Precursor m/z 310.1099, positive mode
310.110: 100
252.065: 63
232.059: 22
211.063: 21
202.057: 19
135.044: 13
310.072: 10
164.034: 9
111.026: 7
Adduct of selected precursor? [M+H]+
Calc. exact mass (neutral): 309.1026
What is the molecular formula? C16H12FN5O
Unsaturation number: 13
Structure, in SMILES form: Cn1nnc2ccc(-c3noc(Cc4cccc(F)c4)n3)cc21
What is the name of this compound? 6-{5-[(3-FLUOROPHENYL)METHYL]-1,2,4-OXADIAZOL-3-YL}-1-METHYL-1H-1,2,3-BENZOTRIAZOLE
Which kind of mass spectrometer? Orbitrap ID-X
Energy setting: NCE 20%
